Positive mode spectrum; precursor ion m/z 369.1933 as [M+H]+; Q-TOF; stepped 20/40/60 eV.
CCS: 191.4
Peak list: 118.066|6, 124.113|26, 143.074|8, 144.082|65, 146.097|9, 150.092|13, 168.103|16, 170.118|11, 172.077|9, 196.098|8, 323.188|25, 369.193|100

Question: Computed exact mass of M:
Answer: 368.1848
Question: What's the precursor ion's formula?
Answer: C20H25N4O3+
Question: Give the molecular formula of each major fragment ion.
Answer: 323.188 C19H23N4O+; 168.103 C9H14NO2+; 150.092 C9H12NO+; 144.082 C10H10N+; 124.113 C8H14N+
Question: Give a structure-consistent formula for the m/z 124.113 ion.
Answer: C8H14N+
Question: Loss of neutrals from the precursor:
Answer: CH2O2 (formic acid (or H2O + CO)) to 323.188
Question: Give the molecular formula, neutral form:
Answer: C20H24N4O3
Question: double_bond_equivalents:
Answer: 11
Question: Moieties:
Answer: carboxylic acid; amide; benzene ring; pyrrolidine
Question: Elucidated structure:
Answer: Cc1c(CC(=O)N2C(C(=O)O)CC3CCCCC32)nnn1-c1ccccc1
Question: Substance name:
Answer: 1-[2-(5-methyl-1-phenyl-1H-1,2,3-triazol-4-yl)acetyl]-octahydro-1H-indole-2-carboxylic acid
